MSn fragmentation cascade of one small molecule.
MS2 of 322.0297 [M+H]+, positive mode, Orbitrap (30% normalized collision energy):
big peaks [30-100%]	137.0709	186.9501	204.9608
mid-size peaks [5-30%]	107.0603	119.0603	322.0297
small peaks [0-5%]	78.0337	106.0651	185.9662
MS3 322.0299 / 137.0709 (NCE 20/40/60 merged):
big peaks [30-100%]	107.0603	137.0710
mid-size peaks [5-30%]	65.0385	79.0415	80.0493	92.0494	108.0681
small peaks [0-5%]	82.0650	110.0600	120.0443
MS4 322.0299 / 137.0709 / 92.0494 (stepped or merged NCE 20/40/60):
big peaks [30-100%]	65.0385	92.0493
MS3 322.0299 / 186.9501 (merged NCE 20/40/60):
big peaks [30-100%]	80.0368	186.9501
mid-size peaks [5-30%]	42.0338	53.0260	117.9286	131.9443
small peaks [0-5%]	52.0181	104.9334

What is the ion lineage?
C12H13BrN5O+, minus C7H9N3 gives C5H4BrN2O+
Formula: C12H12BrN5O
Report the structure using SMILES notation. CC(=NNC(=O)c1nn(C)cc1Br)c1ccncc1
